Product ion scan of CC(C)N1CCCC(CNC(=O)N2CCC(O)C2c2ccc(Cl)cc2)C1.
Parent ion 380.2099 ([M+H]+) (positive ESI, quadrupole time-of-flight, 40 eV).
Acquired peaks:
96.081 3 C6H10N+
98.097 3 C6H12N+
125.016 31 C7H6Cl+
138.129 3 C9H16N+
140.144 4 C9H18N+
141.103 29 C7H13N2O+
153.047 4 C9H10Cl+
163.032 2 C10H8Cl+
180.058 4 C10H11ClN+
181.042 4 C10H10ClO+
182.038 3 C9H9ClNO+
183.150 100 C10H19N2O+
224.048 8 C11H11ClNO2+
380.211 4 C20H31ClN3O2+
